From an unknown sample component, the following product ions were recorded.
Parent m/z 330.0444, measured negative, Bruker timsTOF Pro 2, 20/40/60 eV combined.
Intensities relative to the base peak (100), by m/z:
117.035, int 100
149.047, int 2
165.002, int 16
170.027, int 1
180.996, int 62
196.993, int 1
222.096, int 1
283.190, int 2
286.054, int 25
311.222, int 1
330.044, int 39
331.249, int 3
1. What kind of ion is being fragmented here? [M-H]-
2. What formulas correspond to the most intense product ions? 286.054 C15H12NO3S-; 180.996 C8H5O3S-; 117.035 C8H5O-
3. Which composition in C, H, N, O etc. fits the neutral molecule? C16H13NO5S
4. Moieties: carboxylic acid, aniline nitrogen, sulfonamide, benzene ring, furan
5. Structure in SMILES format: CN(c1ccc(C(=O)O)cc1)S(=O)(=O)c1cc2ccccc2o1
6. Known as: 4-(N-methyl-1-benzofuran-2-sulfonamido)benzoic acid
